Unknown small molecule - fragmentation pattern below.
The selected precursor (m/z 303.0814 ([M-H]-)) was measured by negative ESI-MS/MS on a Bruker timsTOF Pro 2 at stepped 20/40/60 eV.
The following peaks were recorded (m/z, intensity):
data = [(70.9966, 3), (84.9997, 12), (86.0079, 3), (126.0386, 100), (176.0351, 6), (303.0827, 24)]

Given [M-H]-, one obtains M = 303.0814 + 1.0073 = 304.0887 Da.
Mass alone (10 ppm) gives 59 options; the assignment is C15H16N2O3S, error +1.7 ppm, RDBE 9.
What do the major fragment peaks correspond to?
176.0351 C9H6NO3-, loss of C6H9NS
126.0386 C6H8NS-, loss of C9H7NO3
84.9997 C3H3NS-, loss of C12H12NO3
The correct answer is 5-[2-(2-ethyl-1,3-thiazol-4-yl)acetamido]-2-methylbenzoic acid, C15H16N2O3S, SMILES CCc1nc(CC(=O)Nc2ccc(C)c(C(=O)O)c2)cs1.
